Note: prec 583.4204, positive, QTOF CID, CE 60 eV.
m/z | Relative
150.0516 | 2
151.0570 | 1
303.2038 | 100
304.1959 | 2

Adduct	[2M+Na]+
Formula	C16H28N2O2
